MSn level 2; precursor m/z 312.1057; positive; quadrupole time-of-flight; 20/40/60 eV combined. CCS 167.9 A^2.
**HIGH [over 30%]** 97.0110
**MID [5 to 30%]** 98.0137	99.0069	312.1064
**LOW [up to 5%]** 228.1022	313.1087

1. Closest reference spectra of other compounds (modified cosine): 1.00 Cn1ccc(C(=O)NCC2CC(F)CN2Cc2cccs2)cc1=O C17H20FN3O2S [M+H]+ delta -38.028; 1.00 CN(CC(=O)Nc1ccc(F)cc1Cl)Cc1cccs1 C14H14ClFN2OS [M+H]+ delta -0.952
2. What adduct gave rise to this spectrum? [M+H-H2O]+
3. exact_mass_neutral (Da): 329.1086
4. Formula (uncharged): C18H19NO3S
5. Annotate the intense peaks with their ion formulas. 97.0110 C5H5S+
6. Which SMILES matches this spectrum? O=C(O)C1CCC(C(=O)N(Cc2ccsc2)c2ccccc2)C1
